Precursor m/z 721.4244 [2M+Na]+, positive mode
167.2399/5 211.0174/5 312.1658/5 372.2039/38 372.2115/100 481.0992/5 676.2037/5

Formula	C19H28FN3O2
Instrument	Bruker timsTOF Pro 2
Collision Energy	20 eV
Ccs	261.9
